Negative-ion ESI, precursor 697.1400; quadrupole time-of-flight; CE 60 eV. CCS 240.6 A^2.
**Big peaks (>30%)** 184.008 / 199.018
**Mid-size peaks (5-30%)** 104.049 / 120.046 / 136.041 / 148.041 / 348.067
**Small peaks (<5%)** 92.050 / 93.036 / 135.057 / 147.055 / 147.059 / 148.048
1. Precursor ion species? [2M-H]-
2. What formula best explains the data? C15H15N3O5S
3. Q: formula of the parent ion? C30H29N6O10S2-
4. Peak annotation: 199.018 C7H7N2O3S-; 184.008 C7H6NO3S-; 148.041 C8H6NO2-
5. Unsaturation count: 10
6. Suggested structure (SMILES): NC(=O)c1ccc(S(=O)(=O)NC(Cc2ccncc2)C(=O)O)cc1
